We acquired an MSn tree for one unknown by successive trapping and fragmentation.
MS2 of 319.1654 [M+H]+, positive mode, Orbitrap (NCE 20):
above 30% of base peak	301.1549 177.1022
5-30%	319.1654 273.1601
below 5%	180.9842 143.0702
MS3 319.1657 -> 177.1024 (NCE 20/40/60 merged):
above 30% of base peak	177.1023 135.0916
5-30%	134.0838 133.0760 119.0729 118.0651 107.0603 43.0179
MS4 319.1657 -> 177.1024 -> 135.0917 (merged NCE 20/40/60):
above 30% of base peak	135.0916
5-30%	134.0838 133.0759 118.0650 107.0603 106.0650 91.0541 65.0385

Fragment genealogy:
C17H23N2O4+ -(C7H10O3)-> C10H13N2O+ -(C2H2O)-> C8H11N2+
What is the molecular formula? C17H22N2O4
Structural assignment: CC(=O)N1CCc2cc(NC(=O)CC(C)(C)CC(=O)O)ccc21
